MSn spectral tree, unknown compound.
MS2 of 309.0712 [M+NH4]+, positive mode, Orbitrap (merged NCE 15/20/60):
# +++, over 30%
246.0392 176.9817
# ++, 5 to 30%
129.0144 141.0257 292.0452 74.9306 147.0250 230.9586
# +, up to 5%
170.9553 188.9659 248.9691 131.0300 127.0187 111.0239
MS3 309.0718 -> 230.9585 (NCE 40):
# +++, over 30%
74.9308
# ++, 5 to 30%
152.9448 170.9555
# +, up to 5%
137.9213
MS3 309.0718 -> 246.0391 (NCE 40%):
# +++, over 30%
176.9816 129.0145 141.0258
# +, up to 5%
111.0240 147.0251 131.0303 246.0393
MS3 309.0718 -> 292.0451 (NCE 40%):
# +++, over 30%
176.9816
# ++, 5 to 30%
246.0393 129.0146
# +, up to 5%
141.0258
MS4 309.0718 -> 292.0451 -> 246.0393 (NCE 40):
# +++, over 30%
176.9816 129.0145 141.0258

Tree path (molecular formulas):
C11H15F2N2O4S+ -(CH5NO2)-> C10H10F2NO2S+
C11H15F2N2O4S+ -(H3N)-> C11H12F2NO4S+ -(CH2O2)-> C10H10F2NO2S+
Question: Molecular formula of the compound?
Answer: C11H11F2NO4S
Question: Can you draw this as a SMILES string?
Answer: O=S(=O)(c1c(F)cccc1F)N1CCCC1C(=O)O
